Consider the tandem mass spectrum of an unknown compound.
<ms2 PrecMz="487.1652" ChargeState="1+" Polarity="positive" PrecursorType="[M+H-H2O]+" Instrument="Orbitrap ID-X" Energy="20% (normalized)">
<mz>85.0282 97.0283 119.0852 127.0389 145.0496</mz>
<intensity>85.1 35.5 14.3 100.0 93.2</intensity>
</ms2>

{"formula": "C18H32O16", "smiles": "C1(O)C(O)C(CO)OC(OC2(CO)OC(CO)C(O)C2OC2OC(CO)C(O)C(O)C2O)C1O", "name": "Melezitose"}
